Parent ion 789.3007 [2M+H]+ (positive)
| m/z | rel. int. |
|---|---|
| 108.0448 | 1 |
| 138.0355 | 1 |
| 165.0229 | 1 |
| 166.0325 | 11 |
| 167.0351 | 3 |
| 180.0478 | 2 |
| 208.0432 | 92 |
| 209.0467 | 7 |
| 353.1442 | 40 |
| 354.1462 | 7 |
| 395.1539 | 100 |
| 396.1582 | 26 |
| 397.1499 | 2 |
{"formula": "C21H22N4O2S", "fragments": "395.1539 C21H23N4O2S+; 353.1442 C19H21N4OS+; 166.0325 C8H8NOS+", "smiles": "CSc1cc(C(=O)Nc2cc(-c3ccccc3C)nn2C)ccc1NC(C)=O", "instrument": "Bruker timsTOF Pro 2", "collision_energy": "60 eV", "ccs": "275.0"}
